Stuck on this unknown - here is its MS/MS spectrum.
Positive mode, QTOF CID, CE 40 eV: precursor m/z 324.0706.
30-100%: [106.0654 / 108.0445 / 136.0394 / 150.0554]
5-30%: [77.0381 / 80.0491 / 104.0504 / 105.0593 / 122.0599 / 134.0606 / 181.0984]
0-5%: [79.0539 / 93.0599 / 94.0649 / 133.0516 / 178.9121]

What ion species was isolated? [M+H]+. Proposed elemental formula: C15H14FNO4S. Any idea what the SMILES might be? Fc1ccc(C)c(S(=O)(=O)Nc2ccc(C(=O)O)cc2C)c1.
